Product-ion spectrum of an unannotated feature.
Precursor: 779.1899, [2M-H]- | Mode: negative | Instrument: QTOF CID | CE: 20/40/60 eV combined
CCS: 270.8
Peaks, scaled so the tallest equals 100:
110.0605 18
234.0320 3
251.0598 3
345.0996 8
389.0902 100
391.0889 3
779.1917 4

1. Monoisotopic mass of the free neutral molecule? 390.0982
2. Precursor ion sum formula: C38H37Cl2N4O10-
3. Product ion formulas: 389.0902 C19H18ClN2O5-, 234.0320 C12H9ClNO2-, 110.0605 C6H8NO-
4. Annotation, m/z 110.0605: C6H8NO-
5. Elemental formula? C19H19ClN2O5
6. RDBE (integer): 11
7. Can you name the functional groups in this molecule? carboxylic acid, amide, lactam, benzene ring, furan, aryl chloride
8. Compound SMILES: Cc1oc(CNC(=O)C2CC(=O)N(C)C2c2cccc(Cl)c2)cc1C(=O)O
